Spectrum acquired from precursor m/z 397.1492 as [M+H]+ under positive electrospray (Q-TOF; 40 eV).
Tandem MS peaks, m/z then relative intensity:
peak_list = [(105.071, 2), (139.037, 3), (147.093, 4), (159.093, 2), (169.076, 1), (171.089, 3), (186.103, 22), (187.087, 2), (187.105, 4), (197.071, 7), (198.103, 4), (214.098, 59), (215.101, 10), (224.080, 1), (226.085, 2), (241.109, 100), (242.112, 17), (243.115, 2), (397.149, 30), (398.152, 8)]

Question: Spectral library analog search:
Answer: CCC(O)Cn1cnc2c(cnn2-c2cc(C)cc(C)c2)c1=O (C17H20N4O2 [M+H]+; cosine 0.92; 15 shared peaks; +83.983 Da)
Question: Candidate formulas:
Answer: C15H28F4O3S2 (+0.8 ppm), C18H19F3N4O3 (+2.5 ppm), C16H25FO10 (-3.2 ppm); 149 CHNOPSFCl formulas within 10 ppm
Question: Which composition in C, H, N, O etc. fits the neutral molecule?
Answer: C18H19F3N4O3
Question: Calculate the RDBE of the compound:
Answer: 10
Question: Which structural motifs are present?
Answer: alcohol; benzene ring; pyrazole; pyrimidine; trifluoromethyl
Question: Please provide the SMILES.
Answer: n1(-c2cc(C)cc(C)c2)ncc2c(=O)n(CC(O)COCC(F)(F)F)cnc21
